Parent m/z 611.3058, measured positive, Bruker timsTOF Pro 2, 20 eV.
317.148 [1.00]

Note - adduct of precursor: [2M+Na]+. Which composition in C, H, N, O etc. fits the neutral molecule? C15H22N2O4. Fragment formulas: 317.148 C15H22N2NaO4+.
